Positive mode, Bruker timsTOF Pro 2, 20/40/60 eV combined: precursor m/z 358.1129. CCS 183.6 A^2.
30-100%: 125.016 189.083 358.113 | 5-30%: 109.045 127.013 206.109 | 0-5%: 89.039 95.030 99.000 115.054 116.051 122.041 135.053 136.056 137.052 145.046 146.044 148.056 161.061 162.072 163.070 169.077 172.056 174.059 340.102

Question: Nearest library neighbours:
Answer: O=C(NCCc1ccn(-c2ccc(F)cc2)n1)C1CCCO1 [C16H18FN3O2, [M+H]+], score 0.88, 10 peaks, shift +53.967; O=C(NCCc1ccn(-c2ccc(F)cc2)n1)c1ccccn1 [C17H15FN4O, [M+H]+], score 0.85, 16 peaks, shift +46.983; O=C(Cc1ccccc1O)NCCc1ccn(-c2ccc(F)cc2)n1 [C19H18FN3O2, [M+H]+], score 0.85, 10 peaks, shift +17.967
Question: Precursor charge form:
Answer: [M+H]+
Question: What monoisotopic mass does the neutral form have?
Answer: 357.1044
Question: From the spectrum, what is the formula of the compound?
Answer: C19H17ClFN3O
Question: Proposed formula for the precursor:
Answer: C19H18ClFN3O+
Question: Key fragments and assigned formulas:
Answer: 206.109 C11H13FN3+; 189.083 C11H10FN2+; 125.016 C7H6Cl+
Question: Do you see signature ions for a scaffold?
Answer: 125.016 = chlorobenzyl; 109.045 = fluorobenzyl
Question: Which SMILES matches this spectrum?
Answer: O=C(Cc1ccc(Cl)cc1)NCCc1ccn(-c2ccc(F)cc2)n1
Question: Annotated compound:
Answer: 2-(4-chlorophenyl)-N-{2-[1-(4-fluorophenyl)-1H-pyrazol-3-yl]ethyl}acetamide
